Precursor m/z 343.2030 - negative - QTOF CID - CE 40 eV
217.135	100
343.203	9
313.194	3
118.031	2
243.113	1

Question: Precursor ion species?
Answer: [M-H]-
Question: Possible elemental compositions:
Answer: C20H28N2O3 (+0.8 ppm), C17H29FN2O4 (-2.5 ppm), C17H32ClF3O (+2.6 ppm), C14H29N6O2P (+3.8 ppm), C16H24N8O (+8.6 ppm); 27 CHNOPSFCl formulas within 10 ppm
Question: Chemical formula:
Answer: C20H28N2O3
Question: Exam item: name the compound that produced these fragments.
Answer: N-[4-(azepane-1-carbonyl)phenyl]-3-(oxolan-2-yl)propanamide
Question: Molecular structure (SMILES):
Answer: O=C(CCC1CCCO1)Nc1ccc(C(=O)N2CCCCCC2)cc1
